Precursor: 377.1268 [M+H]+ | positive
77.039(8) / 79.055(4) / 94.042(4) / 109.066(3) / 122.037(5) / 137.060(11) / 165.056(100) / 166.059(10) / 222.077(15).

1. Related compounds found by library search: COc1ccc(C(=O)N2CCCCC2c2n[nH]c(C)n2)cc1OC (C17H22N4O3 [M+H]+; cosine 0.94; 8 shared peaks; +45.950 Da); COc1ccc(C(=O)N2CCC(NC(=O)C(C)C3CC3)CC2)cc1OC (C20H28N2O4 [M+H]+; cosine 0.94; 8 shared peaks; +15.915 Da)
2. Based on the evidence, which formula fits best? C19H21ClN2O4
3. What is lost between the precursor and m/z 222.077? C8H10ClN
4. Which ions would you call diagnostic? 77.039 = phenyl
5. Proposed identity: N-[(5-chloro-2-methylphenyl)methyl]-2-[(3,4-dimethoxyphenyl)formamido]acetamide
6. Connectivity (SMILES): COc1ccc(C(=O)NCC(=O)NCc2cc(Cl)ccc2C)cc1OC
7. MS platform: Bruker timsTOF Pro 2
8. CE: 20/40/60 eV combined
9. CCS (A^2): 200.1
